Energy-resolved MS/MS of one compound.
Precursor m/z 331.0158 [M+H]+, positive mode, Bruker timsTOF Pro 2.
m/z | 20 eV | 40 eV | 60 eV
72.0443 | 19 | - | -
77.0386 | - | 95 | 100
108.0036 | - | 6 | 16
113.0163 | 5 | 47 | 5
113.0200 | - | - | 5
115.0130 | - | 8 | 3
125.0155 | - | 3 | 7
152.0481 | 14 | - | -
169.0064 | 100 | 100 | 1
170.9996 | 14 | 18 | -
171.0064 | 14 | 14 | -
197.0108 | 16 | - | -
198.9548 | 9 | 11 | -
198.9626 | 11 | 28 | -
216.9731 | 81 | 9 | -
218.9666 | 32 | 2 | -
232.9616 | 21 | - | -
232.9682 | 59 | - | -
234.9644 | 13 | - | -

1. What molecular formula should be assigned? C12H11ClN2O5S
2. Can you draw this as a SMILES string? Cc1oncc1NS(=O)(=O)c1cc(Cl)c(C)c(C(=O)O)c1
